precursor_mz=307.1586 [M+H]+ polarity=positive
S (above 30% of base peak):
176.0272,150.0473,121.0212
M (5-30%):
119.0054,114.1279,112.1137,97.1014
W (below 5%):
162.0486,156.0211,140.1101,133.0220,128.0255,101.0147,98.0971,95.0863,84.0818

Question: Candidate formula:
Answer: C12H20F2N4O3
Question: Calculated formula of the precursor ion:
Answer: C12H21F2N4O3+
Question: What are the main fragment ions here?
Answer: 176.0272 C5H4F2N3O2+, 150.0473 C4H6F2N3O+, 121.0212 C3H3F2N2O+
Question: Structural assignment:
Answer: CCC(CC)C(O)CNC(=O)NCc1nc(C(F)F)no1
Question: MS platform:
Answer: Bruker timsTOF Pro 2
Question: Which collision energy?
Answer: 40 eV
